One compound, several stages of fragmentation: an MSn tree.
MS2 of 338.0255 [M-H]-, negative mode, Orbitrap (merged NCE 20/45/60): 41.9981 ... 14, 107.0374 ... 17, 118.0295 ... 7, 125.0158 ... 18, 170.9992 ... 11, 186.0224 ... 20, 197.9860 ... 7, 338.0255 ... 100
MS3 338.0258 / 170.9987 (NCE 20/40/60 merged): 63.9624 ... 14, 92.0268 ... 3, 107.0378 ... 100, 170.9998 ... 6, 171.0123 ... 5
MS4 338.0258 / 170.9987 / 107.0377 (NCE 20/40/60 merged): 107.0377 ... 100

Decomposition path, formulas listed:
C15H13ClNO4S-, minus C9H8ClO gives C6H5NO3S-
FORMULA: C15H14ClNO4S
SMILES: O=C(Cc1ccc(Cl)cc1)NS(=O)(=O)c1ccc(OC)cc1
